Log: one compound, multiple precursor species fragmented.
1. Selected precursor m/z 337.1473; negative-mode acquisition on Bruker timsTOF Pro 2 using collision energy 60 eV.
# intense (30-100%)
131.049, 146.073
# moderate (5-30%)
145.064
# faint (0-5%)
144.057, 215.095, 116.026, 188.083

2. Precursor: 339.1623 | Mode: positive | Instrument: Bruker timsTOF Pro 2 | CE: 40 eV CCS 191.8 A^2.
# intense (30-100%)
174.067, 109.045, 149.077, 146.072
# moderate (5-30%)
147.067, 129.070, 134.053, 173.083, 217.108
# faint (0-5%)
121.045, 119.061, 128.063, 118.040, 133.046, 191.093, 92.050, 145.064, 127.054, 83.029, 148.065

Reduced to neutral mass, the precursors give 338.1546 from 337.1473 as [M-H]-; 338.1550 from 339.1623 as [M+H]+.
1. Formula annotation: C19H19FN4O
2. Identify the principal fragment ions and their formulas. from the [M-H]- precursor, 215.095 C11H11N4O-, 146.073 C8H8N3-, 144.057 C8H6N3-
3. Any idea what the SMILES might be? CCc1nc2c(C(=O)NC3CC(c4ccccc4F)C3)ccnc2[nH]1
